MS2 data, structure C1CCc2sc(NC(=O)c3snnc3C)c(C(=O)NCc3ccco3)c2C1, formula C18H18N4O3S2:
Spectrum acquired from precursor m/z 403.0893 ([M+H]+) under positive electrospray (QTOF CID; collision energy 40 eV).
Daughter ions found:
Mz 81.034 relInt 43
Mz 178.033 relInt 3
Mz 190.070 relInt 8
Mz 206.028 relInt 100
Mz 216.049 relInt 14
Mz 217.021 relInt 4
Mz 217.056 relInt 28
Mz 222.041 relInt 8
Mz 235.014 relInt 5
Mz 236.020 relInt 10
Mz 245.052 relInt 6
Mz 248.021 relInt 4
Mz 250.036 relInt 51
Mz 252.051 relInt 9
Mz 278.031 relInt 4
Mz 306.038 relInt 29
Ion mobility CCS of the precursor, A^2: 275.3
